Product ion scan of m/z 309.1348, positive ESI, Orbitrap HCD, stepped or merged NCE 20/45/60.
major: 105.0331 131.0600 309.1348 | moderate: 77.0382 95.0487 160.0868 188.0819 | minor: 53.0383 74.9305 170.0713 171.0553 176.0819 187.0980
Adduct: [M+H]+
Candidate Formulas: C17H16N4O2 (+0.6 ppm), C11H21ClF4N2O (-1.1 ppm), C12H17ClN8 (+3.4 ppm), C15H21N2O3P (-4.7 ppm); 19 CHNOPSFCl formulas within 5 ppm
Formula: C17H16N4O2
Precursor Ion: C17H17N4O2+
Fragments: 188.0819 C10H10N3O+; 160.0868 C9H10N3+; 131.0600 C8H7N2+; 105.0331 C7H5O+; 77.0382 C6H5+
Diagnostic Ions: 105.0331 = benzoyl; 77.0382 = phenyl
Smiles: NC(=O)Cn1c(CNC(=O)c2ccccc2)nc2ccccc21
